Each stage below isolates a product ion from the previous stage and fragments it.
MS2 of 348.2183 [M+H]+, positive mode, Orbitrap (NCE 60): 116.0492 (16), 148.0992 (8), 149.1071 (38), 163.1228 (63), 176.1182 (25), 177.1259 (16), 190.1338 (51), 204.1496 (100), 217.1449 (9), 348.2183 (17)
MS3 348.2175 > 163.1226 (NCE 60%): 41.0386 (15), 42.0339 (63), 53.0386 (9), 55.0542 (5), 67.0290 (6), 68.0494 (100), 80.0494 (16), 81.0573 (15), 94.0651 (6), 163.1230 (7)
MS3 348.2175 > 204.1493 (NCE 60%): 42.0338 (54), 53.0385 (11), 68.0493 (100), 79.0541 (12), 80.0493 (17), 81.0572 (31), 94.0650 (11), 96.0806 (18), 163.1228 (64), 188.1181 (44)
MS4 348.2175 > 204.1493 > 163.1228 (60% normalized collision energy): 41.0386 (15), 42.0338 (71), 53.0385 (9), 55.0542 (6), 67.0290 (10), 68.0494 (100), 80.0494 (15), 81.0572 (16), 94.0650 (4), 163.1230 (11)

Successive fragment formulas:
C21H26N5+ -(C9H8N2)-> C12H18N3+ -(C2H3N)-> C10H15N2+
Formula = C21H25N5
Smiles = C1CC1c1nc(C)c(C)c(N2CCN(Cc3ccc(C#N)cc3)CC2)n1
